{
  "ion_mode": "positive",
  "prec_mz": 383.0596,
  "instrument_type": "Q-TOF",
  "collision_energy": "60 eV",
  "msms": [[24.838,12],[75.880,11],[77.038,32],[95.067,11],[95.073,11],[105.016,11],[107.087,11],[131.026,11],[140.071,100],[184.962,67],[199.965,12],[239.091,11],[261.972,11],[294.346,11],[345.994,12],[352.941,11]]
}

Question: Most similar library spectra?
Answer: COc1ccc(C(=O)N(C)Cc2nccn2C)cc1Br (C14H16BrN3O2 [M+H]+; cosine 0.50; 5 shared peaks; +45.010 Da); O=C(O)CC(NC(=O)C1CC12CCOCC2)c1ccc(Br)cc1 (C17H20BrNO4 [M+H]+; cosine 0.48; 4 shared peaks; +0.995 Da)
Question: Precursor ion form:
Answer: [M+H]+
Question: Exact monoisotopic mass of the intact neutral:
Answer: 382.0528
Question: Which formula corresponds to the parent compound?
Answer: C16H19BrN2O4
Question: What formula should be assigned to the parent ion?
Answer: C16H20BrN2O4+
Question: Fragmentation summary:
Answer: 140.071 C7H10NO2+; 107.087 C8H11+; 95.073 C6H9N+; 77.038 C6H5+
Question: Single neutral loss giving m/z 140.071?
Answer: C9H10BrNO2
Question: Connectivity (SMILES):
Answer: CN1CCC(C(=O)NC(CC(=O)O)c2cccc(Br)c2)CC1=O
